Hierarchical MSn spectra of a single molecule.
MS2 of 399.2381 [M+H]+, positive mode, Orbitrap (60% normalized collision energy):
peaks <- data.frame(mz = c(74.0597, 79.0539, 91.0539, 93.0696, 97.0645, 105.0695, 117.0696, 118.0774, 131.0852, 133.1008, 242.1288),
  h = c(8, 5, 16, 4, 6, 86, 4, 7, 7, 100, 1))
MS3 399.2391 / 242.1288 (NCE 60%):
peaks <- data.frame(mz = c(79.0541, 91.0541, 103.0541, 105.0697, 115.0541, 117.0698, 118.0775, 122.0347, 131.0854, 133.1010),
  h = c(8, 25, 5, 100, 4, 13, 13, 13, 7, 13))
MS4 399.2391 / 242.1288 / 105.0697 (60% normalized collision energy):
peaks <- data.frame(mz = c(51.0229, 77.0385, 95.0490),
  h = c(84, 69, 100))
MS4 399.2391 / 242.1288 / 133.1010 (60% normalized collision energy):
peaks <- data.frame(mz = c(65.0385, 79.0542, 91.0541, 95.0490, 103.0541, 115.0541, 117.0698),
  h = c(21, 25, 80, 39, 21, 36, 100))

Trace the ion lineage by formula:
C22H31N4O3+, minus C8H15NO2 gives C14H16N3O+, minus C6H7N3O gives C8H9+
C22H31N4O3+, minus C8H15NO2 gives C14H16N3O+, minus C4H3N3O gives C10H13+
Q: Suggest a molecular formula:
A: C22H30N4O3
Q: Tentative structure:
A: c1cnn(Cc2ccc(C(C)C)cc2)c1NC(=O)N1CCOC2(CCCOC2)C1
